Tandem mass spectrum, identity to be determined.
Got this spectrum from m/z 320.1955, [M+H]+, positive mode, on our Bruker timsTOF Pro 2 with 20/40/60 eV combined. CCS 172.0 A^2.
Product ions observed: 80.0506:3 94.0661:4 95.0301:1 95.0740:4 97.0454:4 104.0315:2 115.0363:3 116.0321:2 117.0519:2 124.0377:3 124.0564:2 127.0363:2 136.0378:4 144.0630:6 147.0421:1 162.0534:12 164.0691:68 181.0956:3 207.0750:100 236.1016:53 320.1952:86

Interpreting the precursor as [M+H]+ gives M = 320.1955 - 1.0073, i.e. 319.1882 Da.
Exam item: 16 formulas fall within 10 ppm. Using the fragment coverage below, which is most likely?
C15H24F3N3O +3.4 ppm, 96%
C13H21N9O +4.1 ppm, 88%
C13H29N5S2 +5.6 ppm, 55%
C12H25N5O5 +8.3 ppm, 32%
With C15H24F3N3O, the peak at m/z 104.0315 becomes C4H4F2N+; with C13H21N9O it stays unassigned.
Chosen: C15H24F3N3O. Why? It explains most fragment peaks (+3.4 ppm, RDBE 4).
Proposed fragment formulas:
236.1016 C9H13F3N3O+, loss of C6H12
207.0750 C8H10F3N2O+, loss of C7H15N
164.0691 C7H9F3N+, loss of C8H16N2O
162.0534 C7H7F3N+, loss of C8H18N2O
136.0378 C5H5F3N+, loss of C10H20N2O
95.0740 C6H9N+, loss of C9H16F3N2O
Which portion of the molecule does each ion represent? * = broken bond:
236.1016 *CN(*)C(=O)NCC12CNCC1(C(F)(F)F)C2
207.0750 *C(=O)NCC12CNCC1(C(F)(F)F)C2
164.0691 *CC12CNCC1(C(F)(F)F)C2
162.0534 *CC12CNCC1(C(F)(F)F)C2
Result: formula C15H24F3N3O, SMILES CC1(C)CN(C(=O)NCC23CNCC2(C(F)(F)F)C3)C1(C)C
